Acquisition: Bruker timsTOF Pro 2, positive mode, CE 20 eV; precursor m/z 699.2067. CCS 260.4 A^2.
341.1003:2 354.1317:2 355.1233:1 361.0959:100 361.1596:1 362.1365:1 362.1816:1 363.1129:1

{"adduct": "[2M+Na]+", "formula": "C16H16F2N2O4"}
